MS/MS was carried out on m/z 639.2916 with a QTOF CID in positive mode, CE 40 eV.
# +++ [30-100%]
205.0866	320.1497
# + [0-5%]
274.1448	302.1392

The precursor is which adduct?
[2M+H]+
Molecular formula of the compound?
C17H21NO5
Annotated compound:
1-{3-[(oxolan-2-yl)methoxy]benzoyl}pyrrolidine-2-carboxylic acid
Annotated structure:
O=C(O)C1CCCN1C(=O)c1cccc(OCC2CCCO2)c1
